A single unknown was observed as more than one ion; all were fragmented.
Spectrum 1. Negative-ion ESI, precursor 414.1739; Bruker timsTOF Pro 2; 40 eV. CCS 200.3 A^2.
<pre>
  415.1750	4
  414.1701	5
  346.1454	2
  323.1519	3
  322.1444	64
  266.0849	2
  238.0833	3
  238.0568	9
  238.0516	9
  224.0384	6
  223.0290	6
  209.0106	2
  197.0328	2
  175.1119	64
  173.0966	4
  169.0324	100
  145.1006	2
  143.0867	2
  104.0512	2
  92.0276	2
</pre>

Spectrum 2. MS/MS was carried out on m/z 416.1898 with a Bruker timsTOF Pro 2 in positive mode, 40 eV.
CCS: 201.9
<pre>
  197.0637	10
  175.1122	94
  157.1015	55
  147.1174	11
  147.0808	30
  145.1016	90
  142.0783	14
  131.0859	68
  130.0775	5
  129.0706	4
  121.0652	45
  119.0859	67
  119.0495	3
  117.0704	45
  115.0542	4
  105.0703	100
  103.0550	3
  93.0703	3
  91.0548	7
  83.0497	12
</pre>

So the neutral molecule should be 415.1812 from 414.1739 as [M-H]-, 415.1825 from 416.1898 as [M+H]+.
{"formula": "C23H29NO4S", "fragments": "from the [M+H]+ precursor, 175.1122 C12H15O+; 145.1016 C11H13+; 131.0859 C10H11+; 119.0859 C9H11+; 105.0703 C8H9+", "smiles": "CCS(=O)(=O)c1ccc(C(C)NC(=O)C2(c3ccc(C)cc3)CCOCC2)cc1"}
